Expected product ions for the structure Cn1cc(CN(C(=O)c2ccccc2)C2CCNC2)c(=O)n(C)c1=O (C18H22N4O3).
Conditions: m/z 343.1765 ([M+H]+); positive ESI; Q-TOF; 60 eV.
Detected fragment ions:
> 30 %	96.0446
5–30 %	77.0387; 105.0337; 153.0670
≤ 5 %	68.0495
